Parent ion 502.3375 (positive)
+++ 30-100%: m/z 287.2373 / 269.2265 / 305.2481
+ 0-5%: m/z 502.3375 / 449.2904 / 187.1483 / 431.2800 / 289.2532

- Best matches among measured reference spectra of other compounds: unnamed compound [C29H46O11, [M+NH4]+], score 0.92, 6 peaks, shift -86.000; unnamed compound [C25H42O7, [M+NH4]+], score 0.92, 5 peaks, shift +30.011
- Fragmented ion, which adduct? [M+NH4]+
- Formula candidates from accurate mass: C26H44O8 (+0.1 ppm), C18H39F3N10S (+1.0 ppm), C18H42FN8O4P (-2.9 ppm), C15H37F5N10O2 (+3.2 ppm); 47 CHNOPSFCl formulas within 5 ppm
- Assigned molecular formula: C26H44O8
- Major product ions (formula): 305.2481 C20H33O2+; 287.2373 C20H31O+; 269.2265 C20H29+
- SMILES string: C=C1C(OC2OC(CO)C(O)C(O)C2O)CC2C(C)(C)C(O)CCC2(C)C1CCC(C)=CCO
- Organisms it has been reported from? Acanthospermum hispidum
- MS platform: Orbitrap ID-X
- CE: 15% (normalized)
